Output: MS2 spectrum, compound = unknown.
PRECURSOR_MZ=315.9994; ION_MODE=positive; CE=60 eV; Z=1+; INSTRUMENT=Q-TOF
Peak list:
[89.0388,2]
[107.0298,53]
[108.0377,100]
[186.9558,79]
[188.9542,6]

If [M+H]+ is correct, the neutral compound is 315.9994 - 1.0073 = 314.9921 Da.
Elemental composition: C12H11BrFNO3, +4.7 ppm, RDBE 7.
Product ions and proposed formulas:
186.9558 C7H5BrF+, loss of C5H7NO3
108.0377 C7H5F+, loss of C5H7BrNO3
107.0298 C7H4F+, loss of C5H8BrNO3
Bond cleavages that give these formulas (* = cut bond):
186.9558 *Cc1ccc(F)cc1Br
108.0377 *Cc1ccc(F)cc1*
107.0298 *Cc1ccc(F)cc1*
These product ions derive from O=C(O)C1(C(=O)NCc2ccc(F)cc2Br)CC1, molecular formula C12H11BrFNO3.
